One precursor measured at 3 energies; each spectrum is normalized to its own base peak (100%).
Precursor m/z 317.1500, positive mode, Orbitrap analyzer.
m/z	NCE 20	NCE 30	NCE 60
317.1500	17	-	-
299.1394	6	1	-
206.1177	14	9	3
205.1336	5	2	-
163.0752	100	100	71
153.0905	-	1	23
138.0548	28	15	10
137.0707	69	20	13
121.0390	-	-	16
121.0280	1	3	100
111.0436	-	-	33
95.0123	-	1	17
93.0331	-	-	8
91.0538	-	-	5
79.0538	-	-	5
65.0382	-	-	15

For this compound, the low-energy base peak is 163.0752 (C10H11O2+) and the high-energy base peak is 121.0280 (C7H5O2+).
Which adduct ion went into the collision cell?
[M+H]+
MS2 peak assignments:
206.1177 C12H16NO2+, 163.0752 C10H11O2+, 138.0548 C7H8NO2+, 137.0707 C7H9N2O+, 121.0280 C7H5O2+, 95.0123 C5H3O2+, 65.0382 C5H5+
Give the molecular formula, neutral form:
C17H20N2O4
Proposed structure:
CCCOc1cccc(C(=O)NCCNC(=O)c2ccco2)c1
